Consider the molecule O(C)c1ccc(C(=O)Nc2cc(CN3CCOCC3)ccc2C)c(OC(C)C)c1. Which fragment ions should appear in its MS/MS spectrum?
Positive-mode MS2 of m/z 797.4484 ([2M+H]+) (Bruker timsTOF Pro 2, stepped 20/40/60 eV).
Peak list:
S, above 30% of base peak | 399.2290 [C23H31N2O4+]
M, 5-30% | 193.0862 [C11H13O3+] / 312.1603 [C19H22NO3+]
W, below 5% | 151.0393 [C8H7O3+] / 270.1135 [C16H16NO3+]
